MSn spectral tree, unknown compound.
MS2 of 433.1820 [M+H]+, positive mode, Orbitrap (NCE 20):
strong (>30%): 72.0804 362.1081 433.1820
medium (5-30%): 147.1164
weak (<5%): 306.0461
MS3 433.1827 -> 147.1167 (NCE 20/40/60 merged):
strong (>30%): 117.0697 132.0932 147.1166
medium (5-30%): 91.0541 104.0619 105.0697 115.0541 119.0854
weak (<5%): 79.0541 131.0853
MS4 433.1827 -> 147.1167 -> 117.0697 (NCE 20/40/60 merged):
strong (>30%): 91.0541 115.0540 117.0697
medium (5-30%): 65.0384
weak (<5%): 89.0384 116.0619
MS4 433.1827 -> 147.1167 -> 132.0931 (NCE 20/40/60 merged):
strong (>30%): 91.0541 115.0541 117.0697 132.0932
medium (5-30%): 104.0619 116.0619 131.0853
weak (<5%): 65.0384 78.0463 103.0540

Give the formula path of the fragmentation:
C22H30ClN4OS+ -(C11H15ClN4OS)-> C11H15+ -(C2H6)-> C9H9+
C22H30ClN4OS+ -(C11H15ClN4OS)-> C11H15+ -(CH3)-> C10H12+
Formula	C22H29ClN4OS
Smiles	CSc1ncc(Cl)c(C(=O)NCC(c2ccc(C(C)(C)C)cc2)N2CCCC2)n1
